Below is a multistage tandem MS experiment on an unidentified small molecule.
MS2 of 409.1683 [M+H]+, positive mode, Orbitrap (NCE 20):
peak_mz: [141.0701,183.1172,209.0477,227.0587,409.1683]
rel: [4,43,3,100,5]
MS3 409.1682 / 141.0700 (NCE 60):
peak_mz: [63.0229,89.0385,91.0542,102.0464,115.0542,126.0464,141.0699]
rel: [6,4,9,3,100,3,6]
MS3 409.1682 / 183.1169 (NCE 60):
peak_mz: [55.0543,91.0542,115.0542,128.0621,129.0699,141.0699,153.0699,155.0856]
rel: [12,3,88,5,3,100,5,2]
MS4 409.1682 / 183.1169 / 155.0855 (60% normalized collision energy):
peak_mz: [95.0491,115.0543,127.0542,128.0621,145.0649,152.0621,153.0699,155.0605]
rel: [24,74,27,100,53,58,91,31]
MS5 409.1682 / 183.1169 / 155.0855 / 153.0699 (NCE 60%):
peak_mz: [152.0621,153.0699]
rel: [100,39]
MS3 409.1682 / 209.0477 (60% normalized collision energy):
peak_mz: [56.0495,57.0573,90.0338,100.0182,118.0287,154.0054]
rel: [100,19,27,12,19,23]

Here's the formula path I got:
C24H26ClN2O2+, minus C13H17ClN2O2 gives C11H9+
C24H26ClN2O2+, minus C10H11ClN2O2 gives C14H15+, minus C2H4 gives C12H11+, minus H2 gives C12H9+
C24H26ClN2O2+, minus C14H16O gives C10H10ClN2O+
- Neutral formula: C24H25ClN2O2
- Any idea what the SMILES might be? CC(C)(Cc1ccc2ccccc2c1)NCC(O)COc1cccc(Cl)c1C#N
